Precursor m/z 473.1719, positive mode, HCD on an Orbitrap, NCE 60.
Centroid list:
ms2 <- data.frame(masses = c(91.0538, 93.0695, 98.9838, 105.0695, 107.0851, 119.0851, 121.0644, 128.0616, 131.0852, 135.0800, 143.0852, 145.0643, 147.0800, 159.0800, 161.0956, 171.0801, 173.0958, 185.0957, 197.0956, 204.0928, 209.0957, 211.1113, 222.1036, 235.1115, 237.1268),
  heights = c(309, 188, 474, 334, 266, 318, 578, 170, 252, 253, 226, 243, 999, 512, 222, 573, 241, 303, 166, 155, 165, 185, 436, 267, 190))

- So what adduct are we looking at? [M+H]+
- What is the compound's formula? C22H30FO8P
- Deduced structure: CC1CC2C3CCC4=CC(=O)C=CC4(C)C3(F)C(O)CC2(C)C1(O)C(=O)COP(=O)(O)O
